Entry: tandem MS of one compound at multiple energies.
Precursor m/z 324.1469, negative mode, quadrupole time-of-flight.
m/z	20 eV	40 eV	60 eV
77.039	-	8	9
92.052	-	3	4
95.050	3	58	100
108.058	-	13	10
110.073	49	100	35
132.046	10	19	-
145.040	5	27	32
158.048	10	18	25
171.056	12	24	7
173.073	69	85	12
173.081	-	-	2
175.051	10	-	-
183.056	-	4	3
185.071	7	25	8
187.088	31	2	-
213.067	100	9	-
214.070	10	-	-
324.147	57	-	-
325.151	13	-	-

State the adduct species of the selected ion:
[M-H]-
Formula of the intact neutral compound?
C17H19N5O2
Translate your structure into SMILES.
C#CCNC(=O)c1ccccc1NCC(=O)Nc1cc(C)nn1C
Best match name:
2-({[(1,3-dimethyl-1H-pyrazol-5-yl)carbamoyl]methyl}amino)-N-(prop-2-yn-1-yl)benzamide
